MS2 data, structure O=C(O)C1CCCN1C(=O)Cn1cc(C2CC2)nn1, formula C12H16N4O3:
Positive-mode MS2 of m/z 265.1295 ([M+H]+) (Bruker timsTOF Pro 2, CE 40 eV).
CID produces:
70.0658,61 [C4H8N+] / 98.0605,83 [C5H8NO+] / 100.0761,100 [C5H10NO+] / 110.0717,38 [C5H8N3+] / 112.0760,7 [C6H10NO+] / 114.0553,7 [C5H8NO2+] / 128.0711,59 [C6H10NO2+] / 156.0658,10 [C7H10NO3+]
